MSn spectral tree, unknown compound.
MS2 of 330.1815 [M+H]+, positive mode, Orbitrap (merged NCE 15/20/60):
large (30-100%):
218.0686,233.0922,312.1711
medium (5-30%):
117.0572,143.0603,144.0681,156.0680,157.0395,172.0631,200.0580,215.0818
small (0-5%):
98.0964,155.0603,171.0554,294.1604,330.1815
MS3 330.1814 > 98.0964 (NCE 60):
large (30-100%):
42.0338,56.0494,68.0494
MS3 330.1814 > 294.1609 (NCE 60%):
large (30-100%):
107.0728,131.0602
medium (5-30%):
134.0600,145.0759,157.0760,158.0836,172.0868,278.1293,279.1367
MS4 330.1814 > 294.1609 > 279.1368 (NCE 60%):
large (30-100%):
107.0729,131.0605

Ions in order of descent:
C18H24N3O3+ -(C12H12N2O3)-> C6H12N+
C18H24N3O3+ -(H4O2)-> C18H20N3O+ -(CH3)-> C17H17N3O+
Question: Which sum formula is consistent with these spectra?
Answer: C18H23N3O3
Question: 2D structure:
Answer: COc1ccc(C)cc1-n1ccc(C(=O)N(C)CC(O)C2CC2)n1
